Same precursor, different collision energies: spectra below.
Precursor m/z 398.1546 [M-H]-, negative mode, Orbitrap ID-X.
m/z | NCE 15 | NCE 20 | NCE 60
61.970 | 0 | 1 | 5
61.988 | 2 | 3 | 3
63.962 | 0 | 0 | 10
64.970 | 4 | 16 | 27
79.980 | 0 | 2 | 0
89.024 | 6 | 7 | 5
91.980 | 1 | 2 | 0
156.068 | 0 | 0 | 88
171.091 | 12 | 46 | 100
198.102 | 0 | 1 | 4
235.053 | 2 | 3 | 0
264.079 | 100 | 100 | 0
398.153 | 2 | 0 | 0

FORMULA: C21H25N3O3S
SMILES: COc1ccc(CCS(=O)(=O)NCCc2ccc(-c3ccnn3C)cc2)cc1
